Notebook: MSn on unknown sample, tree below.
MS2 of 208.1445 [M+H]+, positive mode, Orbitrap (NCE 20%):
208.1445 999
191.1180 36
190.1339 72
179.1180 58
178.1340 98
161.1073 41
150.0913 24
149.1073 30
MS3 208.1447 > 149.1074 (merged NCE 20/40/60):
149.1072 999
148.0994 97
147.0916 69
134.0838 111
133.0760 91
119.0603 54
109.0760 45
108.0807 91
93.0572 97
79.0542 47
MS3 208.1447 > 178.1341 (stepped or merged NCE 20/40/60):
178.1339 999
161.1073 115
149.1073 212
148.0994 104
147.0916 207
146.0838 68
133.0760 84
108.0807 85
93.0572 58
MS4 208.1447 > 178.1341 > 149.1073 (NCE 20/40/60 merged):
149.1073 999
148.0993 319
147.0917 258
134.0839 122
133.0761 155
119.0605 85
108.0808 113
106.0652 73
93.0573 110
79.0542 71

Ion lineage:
C11H18N3O+ -(C2H5NO)-> C9H13N2+
C11H18N3O+ -(CH2O)-> C10H16N3+ -(CH3N)-> C9H13N2+
Formula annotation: C11H17N3O
Elucidated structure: C1Cc2c(ncn2C)C2(CCOCC2)N1
